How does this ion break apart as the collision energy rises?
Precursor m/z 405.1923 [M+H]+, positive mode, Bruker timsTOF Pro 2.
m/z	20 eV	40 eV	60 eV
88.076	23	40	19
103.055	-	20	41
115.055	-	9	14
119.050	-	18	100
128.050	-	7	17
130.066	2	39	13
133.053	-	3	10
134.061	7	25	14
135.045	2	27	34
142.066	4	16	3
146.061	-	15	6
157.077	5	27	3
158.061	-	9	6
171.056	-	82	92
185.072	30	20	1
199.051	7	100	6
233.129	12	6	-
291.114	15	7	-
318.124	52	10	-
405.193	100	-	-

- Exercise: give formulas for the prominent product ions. 318.124 C19H16N3O2+, 291.114 C18H15N2O2+, 199.051 C11H7N2O2+, 185.072 C11H9N2O+, 171.056 C10H7N2O+, 157.077 C10H9N2+, 146.061 C9H8NO+, 142.066 C10H8N+
- What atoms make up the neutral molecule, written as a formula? C23H24N4O3
- 2D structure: c1cc(OC)ccc1-c1nc(C#N)c(NCC(c2ccccc2)N2CCOCC2)o1
